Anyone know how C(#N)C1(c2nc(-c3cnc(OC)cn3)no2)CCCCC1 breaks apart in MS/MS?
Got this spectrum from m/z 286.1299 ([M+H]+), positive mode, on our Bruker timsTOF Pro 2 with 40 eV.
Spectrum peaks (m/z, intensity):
{77.039, 5%} = C6H5+
{79.055, 29%} = C6H7+
{81.071, 100%} = C6H9+
{91.055, 7%} = C7H7+
{93.058, 5%} = C6H7N+
{108.081, 13%} = C7H10N+
{109.040, 7%} = C5H5N2O+
{151.062, 11%} = C6H7N4O+
Ion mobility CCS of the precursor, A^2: 172.6
